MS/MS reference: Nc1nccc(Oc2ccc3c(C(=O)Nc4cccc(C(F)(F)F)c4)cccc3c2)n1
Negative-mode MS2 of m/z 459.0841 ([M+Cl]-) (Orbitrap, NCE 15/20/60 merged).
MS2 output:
M/Z	I	label
44.9977	0.04
47.0134	0.02
92.0248	0.17	C4H2N3-
110.0353	0.21	C4H4N3O-
143.0496	0.09	C10H7O-
186.0164	0.04
236.0817	0.03
330.0731	0.12
423.1055	1.00	C22H14F3N4O2-
